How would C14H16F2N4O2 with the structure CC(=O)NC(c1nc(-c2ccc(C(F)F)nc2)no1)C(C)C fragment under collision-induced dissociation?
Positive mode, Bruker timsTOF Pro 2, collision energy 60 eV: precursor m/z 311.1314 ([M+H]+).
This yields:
# DOMINANT
108.0248 [C6H3FN+] 135.0359
# INTERMEDIATE
151.0308 153.0263 155.0424 178.0416 [C8H5FN3O+]
# MINOR
72.0809 [C4H10N+] 76.0180 [C5H2N+] 90.0342 [C6H4N+] 115.0289 123.0357 150.0470 181.0219 [C8H3F2N2O+] 198.0488 [C8H6F2N3O+]
CCS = 178.2
